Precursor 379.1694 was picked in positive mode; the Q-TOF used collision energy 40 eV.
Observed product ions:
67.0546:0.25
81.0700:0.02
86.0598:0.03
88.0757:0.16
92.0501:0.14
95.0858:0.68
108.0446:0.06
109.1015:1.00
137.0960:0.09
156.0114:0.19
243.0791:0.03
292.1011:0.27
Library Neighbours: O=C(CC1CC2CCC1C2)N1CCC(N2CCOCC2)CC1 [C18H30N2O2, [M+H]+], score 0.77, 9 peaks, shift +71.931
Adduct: [M+H]+
Candidate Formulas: C19H26N2O4S (+2.1 ppm), C16H25ClF2N4O2 (-3.4 ppm), C13H29Cl2FN4O3 (+5.4 ppm); 94 CHNOPSFCl formulas within 10 ppm
Formula: C19H26N2O4S
Precursor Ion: C19H27N2O4S+
Fragments: 292.1011 C15H18NO3S+; 156.0114 C6H6NO2S+; 137.0960 C9H13O+; 109.1015 C8H13+; 95.0858 C7H11+; 92.0501 C6H6N+; 88.0757 C4H10NO+; 67.0546 C5H7+
Smiles: O=C(CC1CC2CCC1C2)Nc1ccccc1S(=O)(=O)N1CCOCC1
